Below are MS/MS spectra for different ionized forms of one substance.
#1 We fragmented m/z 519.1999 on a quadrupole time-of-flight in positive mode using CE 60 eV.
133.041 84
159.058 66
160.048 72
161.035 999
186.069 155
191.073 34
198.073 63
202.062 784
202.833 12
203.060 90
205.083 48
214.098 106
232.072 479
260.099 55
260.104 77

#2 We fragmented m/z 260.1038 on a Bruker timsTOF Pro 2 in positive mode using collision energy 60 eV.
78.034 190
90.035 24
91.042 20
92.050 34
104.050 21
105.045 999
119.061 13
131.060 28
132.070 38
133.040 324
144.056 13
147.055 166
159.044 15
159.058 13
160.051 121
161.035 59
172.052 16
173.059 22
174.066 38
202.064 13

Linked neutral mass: 259.0963 from 519.1999 as [2M+H]+, 259.0965 from 260.1038 as [M+H]+
- Anyone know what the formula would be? C13H13N3O3
- MS2 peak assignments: from the [2M+H]+ precursor, 232.072 C11H10N3O3+, 214.098 C12H12N3O+, 202.062 C10H8N3O2+, 161.035 C8H5N2O2+, 133.041 C7H5N2O+
- Please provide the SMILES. O=C(c1ccc2[nH]c(=O)[nH]c2c1)N1CCC12COC2
